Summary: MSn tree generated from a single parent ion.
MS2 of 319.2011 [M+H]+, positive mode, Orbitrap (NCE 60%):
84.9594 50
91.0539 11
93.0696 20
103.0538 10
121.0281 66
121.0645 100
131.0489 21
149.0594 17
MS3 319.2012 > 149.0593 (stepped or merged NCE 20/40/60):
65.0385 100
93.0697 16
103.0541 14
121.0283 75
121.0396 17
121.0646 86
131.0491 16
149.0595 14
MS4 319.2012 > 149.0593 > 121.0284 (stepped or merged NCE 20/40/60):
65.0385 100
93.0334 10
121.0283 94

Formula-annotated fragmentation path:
C18H27N2O3+ -(C9H18N2O)-> C9H9O2+ -(C2H4)-> C7H5O2+
formula	C18H26N2O3
name	N-BENZYL 1-BOC-PIPERIDINE-4-CARBOXAMIDE
smiles	CC(C)(C)OC(=O)N1CCC(C(=O)NCc2ccccc2)CC1
